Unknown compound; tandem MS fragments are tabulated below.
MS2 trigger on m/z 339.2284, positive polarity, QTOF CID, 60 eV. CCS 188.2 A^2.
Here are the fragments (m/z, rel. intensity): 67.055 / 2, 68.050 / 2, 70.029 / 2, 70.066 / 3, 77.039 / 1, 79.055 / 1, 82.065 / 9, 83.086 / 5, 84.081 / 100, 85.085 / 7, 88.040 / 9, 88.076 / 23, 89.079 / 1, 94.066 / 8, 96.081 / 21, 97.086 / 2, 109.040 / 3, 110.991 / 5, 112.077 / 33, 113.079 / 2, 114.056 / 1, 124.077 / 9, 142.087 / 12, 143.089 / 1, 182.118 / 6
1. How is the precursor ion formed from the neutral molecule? [M+H]+
2. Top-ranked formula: C18H30N2O4
3. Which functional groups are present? amide, piperidine, morpholine
4. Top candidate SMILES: O=C(COC1CCCCC1)N1CCC(C(=O)N2CCOCC2)CC1
